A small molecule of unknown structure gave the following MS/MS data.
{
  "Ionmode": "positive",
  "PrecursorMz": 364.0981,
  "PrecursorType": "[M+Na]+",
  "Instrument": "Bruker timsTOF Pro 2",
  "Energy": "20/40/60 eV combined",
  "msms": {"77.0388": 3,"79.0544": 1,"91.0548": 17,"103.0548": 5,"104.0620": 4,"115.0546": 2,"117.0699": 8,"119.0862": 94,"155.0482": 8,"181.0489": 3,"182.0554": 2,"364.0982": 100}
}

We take [M+Na]+, so the intact neutral weighs 364.0981 - 22.9892 = 341.1089 Da.
Formula: C19H19NO3S, +0.9 ppm, RDBE 11 (one of 69 candidates at 10 ppm).
Assigned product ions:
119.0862 C9H11+, loss of C10H8NNaO3S
117.0699 C9H9+, loss of C10H10NNaO3S
104.0620 C8H8+, loss of C11H11NNaO3S
103.0548 C8H7+, loss of C11H12NNaO3S
91.0548 C7H7+, loss of C12H12NNaO3S; benzyl/tropylium
Likely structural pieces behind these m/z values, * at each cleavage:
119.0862 *Cc1cc(C)ccc1C
117.0699 *Cc1cc(C)ccc1C
104.0620 *c1cc(C)ccc1C
103.0548 *c1cc(C)ccc1C
Output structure Cc1ccc(C)c(CS(=O)(=O)Cc2cc(-c3ccccc3)on2)c1, formula C19H19NO3S.
